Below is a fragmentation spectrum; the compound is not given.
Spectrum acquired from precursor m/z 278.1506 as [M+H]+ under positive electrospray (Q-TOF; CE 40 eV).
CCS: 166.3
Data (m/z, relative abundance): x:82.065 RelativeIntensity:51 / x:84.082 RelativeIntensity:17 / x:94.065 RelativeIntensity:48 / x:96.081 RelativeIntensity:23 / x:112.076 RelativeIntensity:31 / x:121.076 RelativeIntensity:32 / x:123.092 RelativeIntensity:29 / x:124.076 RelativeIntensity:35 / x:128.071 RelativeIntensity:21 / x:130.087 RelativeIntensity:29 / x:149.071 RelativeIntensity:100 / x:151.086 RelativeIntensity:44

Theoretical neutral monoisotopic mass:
277.1426
Precursor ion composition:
C14H20N3O3+
Assign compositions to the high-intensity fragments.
151.086 C8H11N2O+; 149.071 C8H9N2O+; 130.087 C6H12NO2+; 124.076 C7H10NO+; 121.076 C7H9N2+; 112.076 C6H10NO+; 94.065 C6H8N+; 82.065 C5H8N+
Annotate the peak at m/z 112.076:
C6H10NO+
Interpret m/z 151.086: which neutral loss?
C6H9NO2
Which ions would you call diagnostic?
84.082 = tetrahydropyridinium (piperidine type)
Empirical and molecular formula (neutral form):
C14H19N3O3
How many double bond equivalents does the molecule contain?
7
Which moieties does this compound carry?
carboxylic acid; amide; piperidine; pyrimidine
Give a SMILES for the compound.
C1CN(C(=O)c2cncnc2C(C)C)CCC1C(=O)O
